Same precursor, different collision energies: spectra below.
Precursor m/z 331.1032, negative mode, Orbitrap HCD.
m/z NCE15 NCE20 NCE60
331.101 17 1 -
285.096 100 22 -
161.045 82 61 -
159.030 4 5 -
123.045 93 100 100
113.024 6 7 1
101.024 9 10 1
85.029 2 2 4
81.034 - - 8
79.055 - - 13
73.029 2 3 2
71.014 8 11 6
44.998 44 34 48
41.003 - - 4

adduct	[M+HCOO]-
fragments	161.045 C6H9O5-; 123.045 C7H7O2-; 101.024 C4H5O3-; 79.055 C6H7-; 71.014 C3H3O2-; 44.998 CHO2-
formula	C13H18O7
class	Organic oxygen compounds > Organooxygen compounds > Carbohydrates and carbohydrate conjugates
name	Orcinol glucoside
smiles	Cc1cc(O)cc(OC2OC(CO)C(O)C(O)C2O)c1
